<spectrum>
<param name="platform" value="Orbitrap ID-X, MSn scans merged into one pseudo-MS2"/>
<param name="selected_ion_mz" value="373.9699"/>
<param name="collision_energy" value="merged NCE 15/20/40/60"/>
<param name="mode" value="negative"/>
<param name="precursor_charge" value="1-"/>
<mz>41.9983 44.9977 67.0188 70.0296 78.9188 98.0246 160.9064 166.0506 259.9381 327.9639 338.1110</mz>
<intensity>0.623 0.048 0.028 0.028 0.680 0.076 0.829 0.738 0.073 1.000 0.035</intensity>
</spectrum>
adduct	[M+HCOO]-
formula	C12H12BrNO3S
smiles	CC(O)(CNC(=O)c1cc(Br)cs1)c1ccco1
